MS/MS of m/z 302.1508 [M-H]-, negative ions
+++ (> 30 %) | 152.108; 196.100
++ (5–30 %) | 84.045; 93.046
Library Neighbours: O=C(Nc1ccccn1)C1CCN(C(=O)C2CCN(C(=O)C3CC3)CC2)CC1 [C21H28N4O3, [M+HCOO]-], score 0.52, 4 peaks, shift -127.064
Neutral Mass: 303.1583
Candidate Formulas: C16H21N3O3 (-0.7 ppm), C13H25ClF3NO (+1.3 ppm), C9H21N9OS (-3.0 ppm), C11H21F4N3O2 (+3.6 ppm), C8H22FN5O6 (+8.8 ppm); 22 CHNOPSFCl formulas within 10 ppm
Formula: C16H21N3O3
Fragments: 152.108 C9H14NO-; 93.046 C5H5N2-; 84.045 C4H6NO-
Smiles: O=C(Nc1cnccc1CO)C1CCCN(C(=O)C2CC2)C1
Instrument: Bruker timsTOF Pro 2
Collision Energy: 40 eV
Ccs: 194.4
